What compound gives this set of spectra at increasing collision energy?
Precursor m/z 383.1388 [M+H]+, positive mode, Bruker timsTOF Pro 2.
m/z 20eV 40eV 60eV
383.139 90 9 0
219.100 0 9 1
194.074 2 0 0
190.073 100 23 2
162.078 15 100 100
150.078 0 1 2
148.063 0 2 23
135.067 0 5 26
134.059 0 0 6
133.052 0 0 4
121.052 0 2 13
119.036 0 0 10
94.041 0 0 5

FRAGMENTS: 162.078 C7H8N5+, 148.063 C6H6N5+
FORMULA: C19H19ClN6O
NAME: 1-[4-(2-chlorophenyl)-1,2,3,6-tetrahydropyridin-1-yl]-2-[methyl(7H-purin-6-yl)amino]ethan-1-one
SMILES: CN(CC(=O)N1CC=C(c2ccccc2Cl)CC1)c1ncnc2nc[nH]c12
